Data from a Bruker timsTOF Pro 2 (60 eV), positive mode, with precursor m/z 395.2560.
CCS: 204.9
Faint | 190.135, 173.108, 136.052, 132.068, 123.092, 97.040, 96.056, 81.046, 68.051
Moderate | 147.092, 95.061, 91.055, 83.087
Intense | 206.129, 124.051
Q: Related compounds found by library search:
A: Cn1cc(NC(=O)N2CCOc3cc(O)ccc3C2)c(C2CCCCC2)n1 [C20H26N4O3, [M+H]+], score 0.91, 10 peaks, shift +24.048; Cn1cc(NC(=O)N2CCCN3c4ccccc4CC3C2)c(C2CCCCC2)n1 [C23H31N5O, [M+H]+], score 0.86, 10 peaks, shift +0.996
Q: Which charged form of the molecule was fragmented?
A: [M+H]+
Q: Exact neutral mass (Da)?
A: 394.2481
Q: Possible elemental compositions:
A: C22H30N6O (+1.6 ppm), C22H38N2S2 (+2.7 ppm), C14H34N8O3S (+3.2 ppm), C27H32F2 (+3.8 ppm); 40 CHNOPSFCl formulas within 10 ppm
Q: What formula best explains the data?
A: C22H30N6O
Q: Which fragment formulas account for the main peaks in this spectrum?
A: 206.129 C11H16N3O+, 147.092 C9H11N2+, 124.051 C5H6N3O+, 95.061 C5H7N2+, 83.087 C6H11+
Q: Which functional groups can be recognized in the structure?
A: urea; pyrrolidine; pyrazole
Q: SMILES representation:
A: Cn1cc(NC(=O)N2C3C=C(c4ccnn4C)CC2CC3)c(C2CCCCC2)n1
